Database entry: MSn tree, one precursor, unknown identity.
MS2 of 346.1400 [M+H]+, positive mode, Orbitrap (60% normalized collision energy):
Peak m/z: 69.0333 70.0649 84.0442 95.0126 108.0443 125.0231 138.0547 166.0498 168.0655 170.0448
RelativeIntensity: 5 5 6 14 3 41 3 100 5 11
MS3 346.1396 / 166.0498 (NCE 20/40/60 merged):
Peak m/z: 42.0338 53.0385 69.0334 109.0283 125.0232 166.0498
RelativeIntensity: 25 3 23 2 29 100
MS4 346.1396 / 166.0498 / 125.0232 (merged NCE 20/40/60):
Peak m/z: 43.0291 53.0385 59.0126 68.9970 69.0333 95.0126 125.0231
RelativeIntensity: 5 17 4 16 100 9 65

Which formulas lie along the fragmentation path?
C17H20N3O5+, minus C9H12N2O2 gives C8H8NO3+, minus C2H3N gives C6H5O3+
formula: C17H19N3O5
smiles: COc1cc(=O)n(C)cc1C(=O)N1CCN(C(=O)c2ccco2)CC1
